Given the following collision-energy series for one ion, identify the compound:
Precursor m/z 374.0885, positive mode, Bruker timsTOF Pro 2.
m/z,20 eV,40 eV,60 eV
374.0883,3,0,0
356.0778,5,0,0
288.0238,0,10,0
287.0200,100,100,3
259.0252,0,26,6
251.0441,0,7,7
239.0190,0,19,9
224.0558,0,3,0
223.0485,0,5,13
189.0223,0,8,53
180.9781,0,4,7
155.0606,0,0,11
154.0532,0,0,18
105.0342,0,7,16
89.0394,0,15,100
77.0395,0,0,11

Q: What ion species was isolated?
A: [M+H]+
Q: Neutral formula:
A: C16H15ClF3N3O2
Q: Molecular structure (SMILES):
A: O=C(NC1(CO)CC1)c1ccc(Cn2cc(Cl)c(C(F)(F)F)n2)cc1
Q: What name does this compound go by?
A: 4-{[4-chloro-3-(trifluoromethyl)-1H-pyrazol-1-yl]methyl}-N-[1-(hydroxymethyl)cyclopropyl]benzamide
